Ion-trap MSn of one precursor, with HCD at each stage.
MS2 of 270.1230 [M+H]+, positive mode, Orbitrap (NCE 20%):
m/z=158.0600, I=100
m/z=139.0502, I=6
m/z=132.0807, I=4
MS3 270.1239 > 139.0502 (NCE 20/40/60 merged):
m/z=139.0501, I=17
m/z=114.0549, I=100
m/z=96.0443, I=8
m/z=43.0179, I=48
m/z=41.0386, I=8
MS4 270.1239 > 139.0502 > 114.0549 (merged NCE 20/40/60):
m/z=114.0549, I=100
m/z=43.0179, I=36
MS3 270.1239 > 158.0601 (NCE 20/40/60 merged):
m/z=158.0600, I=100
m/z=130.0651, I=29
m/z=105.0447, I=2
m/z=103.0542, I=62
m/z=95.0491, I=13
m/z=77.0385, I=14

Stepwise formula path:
C15H16N3O2+ -(C9H9N)-> C6H7N2O2+
C15H16N3O2+ -(C5H8N2O)-> C10H8NO+
Question: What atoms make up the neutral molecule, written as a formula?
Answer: C15H15N3O2
Question: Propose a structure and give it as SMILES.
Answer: C(NC(=O)c1cc2cc(C)ccc2[nH]1)c1cc(C)on1
